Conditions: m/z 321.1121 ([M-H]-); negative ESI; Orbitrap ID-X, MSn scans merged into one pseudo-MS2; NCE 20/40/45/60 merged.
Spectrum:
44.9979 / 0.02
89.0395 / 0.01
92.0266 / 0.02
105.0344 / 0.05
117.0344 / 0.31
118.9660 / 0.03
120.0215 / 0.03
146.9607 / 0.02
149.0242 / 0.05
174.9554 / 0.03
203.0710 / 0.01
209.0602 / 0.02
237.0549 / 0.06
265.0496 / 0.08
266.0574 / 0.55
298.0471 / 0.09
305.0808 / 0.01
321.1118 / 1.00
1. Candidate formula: C20H18O4
2. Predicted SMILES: CC(C)=CCc1cc2c(=O)cc(-c3ccc(O)cc3)oc2cc1O
3. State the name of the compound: Licoflavone A
4. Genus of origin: Glycyrrhiza
